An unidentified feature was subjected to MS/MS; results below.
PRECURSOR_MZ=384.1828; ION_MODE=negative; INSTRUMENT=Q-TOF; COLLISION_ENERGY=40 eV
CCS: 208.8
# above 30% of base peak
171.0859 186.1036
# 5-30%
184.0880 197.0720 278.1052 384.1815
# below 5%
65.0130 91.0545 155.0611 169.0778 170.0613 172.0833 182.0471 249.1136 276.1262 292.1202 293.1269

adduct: [M-H]-
neutral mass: 385.1903
formula: C23H23N5O
name: 1-benzyl-5-methyl-N-[1-methyl-3-(2-methylphenyl)-1H-pyrazol-5-yl]-1H-pyrazole-4-carboxamide
smiles: Cc1ccccc1-c1cc(NC(=O)c2cnn(Cc3ccccc3)c2C)n(C)n1
